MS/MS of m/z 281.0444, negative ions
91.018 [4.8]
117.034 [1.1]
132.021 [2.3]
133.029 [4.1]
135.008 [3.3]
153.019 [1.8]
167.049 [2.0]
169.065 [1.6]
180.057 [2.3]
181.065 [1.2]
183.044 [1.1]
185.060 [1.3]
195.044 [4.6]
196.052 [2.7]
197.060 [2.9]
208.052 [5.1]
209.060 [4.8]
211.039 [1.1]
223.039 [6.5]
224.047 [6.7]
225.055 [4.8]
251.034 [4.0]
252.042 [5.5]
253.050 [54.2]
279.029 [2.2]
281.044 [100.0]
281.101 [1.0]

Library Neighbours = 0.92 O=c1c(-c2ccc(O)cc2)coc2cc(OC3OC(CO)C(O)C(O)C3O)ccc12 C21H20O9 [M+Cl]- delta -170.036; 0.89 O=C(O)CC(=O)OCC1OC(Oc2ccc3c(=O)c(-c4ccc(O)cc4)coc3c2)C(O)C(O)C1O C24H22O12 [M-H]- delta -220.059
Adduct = [M-H]-
Formula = C16H10O5
Fragments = 253.050 C15H9O4-; 252.042 C15H8O4-; 225.055 C14H9O3-; 224.047 C14H8O3-; 223.039 C14H7O3-; 209.060 C14H9O2-; 208.052 C14H8O2-; 91.018 C6H3O-
Neutral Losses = CO (carbon monoxide) to 253.050
Np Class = Shikimates and Phenylpropanoids > Isoflavonoids > Isoflavones
Smiles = O=c1c(-c2ccc3c(c2)OCO3)coc2cc(O)ccc12
Name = Pseudobaptigenin
Main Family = Fabaceae
Instrument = Orbitrap ID-X
Collision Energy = merged NCE 20/45/60
